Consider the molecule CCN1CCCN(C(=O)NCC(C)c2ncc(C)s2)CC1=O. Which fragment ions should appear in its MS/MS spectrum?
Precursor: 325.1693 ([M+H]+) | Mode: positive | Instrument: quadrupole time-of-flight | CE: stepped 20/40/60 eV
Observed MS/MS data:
moz=73.0109; i=0.02 / moz=112.0221; i=0.05 / moz=126.0376; i=0.05 /
moz=127.0457; i=0.06 / moz=140.0535; i=0.36 / moz=143.1183; i=0.09 /
moz=183.0599; i=1.00 / moz=325.1706; i=0.06
